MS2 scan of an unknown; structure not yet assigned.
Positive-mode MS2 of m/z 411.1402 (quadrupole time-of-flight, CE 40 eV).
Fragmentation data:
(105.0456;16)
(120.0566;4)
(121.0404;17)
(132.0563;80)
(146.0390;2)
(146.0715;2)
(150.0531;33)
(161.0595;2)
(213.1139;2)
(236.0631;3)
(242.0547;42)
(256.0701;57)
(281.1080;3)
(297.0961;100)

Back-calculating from [M+H]+, 411.1402 - 1.0073 yields a neutral mass of 410.1329 Da.
Formula: C17H17F3N6O3, +3.7 ppm, RDBE 11 (one of 193 candidates at 10 ppm).
Here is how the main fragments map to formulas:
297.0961 C13H12F3N4O+, loss of C4H6N2O2
256.0701 C11H9F3N3O+, loss of C6H9N3O2
242.0547 C10H7F3N3O+, loss of C7H11N3O2
150.0531 C6H7F3N+, loss of C11H11N5O3
Annotated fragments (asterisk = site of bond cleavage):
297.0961 *CN1CCC(c2nc(-c3ccncc3)no2)(C(F)(F)F)C1
150.0531 *CN1CCC(*)(C(F)(F)F)C1
Identified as o1nc(-c2ccncc2)nc1C1(C(F)(F)F)CCN(Cc2nc(COC)no2)C1 (molecular formula C17H17F3N6O3).
